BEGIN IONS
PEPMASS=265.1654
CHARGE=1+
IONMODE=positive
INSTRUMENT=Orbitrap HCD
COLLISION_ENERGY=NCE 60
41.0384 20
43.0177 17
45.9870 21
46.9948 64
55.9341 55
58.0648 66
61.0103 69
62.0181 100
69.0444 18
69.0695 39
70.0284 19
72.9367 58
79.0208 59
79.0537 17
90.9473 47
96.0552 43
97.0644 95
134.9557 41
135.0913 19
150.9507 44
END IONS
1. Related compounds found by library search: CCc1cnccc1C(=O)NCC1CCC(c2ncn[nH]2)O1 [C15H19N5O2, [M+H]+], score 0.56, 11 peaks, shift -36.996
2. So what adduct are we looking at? [M+H]+
3. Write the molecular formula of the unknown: C13H20N4O2
4. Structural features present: amide; pyrazole
5. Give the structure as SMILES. CN(C)C(=O)Cn1cc(NC(=O)C2CC2(C)C)cn1
